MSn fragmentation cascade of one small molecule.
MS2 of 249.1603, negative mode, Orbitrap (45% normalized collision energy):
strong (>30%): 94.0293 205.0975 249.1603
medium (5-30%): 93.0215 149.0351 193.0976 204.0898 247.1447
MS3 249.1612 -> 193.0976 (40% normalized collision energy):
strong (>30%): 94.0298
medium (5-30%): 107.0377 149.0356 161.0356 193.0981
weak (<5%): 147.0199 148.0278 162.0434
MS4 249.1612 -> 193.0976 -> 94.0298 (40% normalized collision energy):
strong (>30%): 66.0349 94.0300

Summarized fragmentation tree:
C14H21N2O2- -(C4H8)-> C10H13N2O2- -(C5H9NO)-> C5H4NO-
1. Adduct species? [M-H]-
2. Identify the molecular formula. C14H22N2O2
3. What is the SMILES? CC(C)CN(CC(C)C)C(=O)c1cncc(O)c1
